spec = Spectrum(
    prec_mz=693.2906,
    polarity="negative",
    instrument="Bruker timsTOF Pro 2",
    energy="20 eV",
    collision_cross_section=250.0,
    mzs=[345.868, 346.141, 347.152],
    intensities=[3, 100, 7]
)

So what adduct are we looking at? [2M-H]-
Based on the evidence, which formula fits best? C17H21N3O5
Fragmentation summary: 346.141 C17H20N3O5-
